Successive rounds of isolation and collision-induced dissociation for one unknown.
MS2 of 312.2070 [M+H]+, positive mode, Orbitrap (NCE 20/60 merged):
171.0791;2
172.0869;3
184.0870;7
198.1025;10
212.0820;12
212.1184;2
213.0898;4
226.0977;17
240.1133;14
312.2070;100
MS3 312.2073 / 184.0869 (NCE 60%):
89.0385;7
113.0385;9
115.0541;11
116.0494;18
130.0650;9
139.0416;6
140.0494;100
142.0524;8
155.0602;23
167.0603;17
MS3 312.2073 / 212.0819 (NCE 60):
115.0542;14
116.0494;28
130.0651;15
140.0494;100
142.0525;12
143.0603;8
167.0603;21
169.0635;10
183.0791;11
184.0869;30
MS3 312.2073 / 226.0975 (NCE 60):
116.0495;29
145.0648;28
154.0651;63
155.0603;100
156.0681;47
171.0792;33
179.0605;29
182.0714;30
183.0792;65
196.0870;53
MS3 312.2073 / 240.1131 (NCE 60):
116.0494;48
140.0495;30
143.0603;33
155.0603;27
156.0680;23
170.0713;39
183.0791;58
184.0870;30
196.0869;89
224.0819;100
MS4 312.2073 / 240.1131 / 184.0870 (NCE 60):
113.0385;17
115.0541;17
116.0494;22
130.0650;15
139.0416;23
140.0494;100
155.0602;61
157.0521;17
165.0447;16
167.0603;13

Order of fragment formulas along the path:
C19H26N3O+, minus C8H16O gives C11H10N3+
C19H26N3O+, minus C7H16 gives C12H10N3O+
C19H26N3O+, minus C6H14 gives C13H12N3O+
C19H26N3O+, minus C5H12 gives C14H14N3O+, minus C3H4O gives C11H10N3+
- Composition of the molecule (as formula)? C19H25N3O
- Which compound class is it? 3-pyridinecarbonitriles
- Which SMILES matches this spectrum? CCCCCc1nc(N)c(C#N)c(-c2ccco2)c1CCCC
